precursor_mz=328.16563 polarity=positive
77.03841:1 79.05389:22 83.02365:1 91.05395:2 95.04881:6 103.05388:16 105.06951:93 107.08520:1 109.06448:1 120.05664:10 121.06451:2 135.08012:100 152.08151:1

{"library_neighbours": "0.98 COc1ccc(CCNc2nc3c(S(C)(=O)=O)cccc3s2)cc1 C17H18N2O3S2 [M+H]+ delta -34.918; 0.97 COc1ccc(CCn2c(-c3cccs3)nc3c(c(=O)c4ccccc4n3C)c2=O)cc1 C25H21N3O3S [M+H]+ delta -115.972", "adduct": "[M+H]+", "candidate_formulas": "C18H21N3O3 (+0.2 ppm), C15H25ClF3NO (+2.1 ppm), C11H27ClN5O2P (-2.2 ppm), C13H22ClN7O (+2.8 ppm), C12H22N7O2P (+3.3 ppm); 19 CHNOPSFCl formulas within 5 ppm", "formula": "C18H21N3O3", "fragments": "135.08012 C9H11O+; 105.06951 C8H9+; 79.05389 C6H7+", "smiles": "CCCc1nc(-c2noc(CC(C)c3ccccc3OC)n2)co1", "instrument": "Orbitrap ID-X", "collision_energy": "NCE 60%"}
